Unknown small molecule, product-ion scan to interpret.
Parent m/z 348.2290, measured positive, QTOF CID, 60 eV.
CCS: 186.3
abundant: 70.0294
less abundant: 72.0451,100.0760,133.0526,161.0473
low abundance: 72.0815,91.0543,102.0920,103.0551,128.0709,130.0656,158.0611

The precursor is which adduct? [M+H]+. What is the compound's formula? C19H29N3O3. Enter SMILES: COc1ccccc1C(CNC(=O)N1CCOCC1C)N1CCCC1.
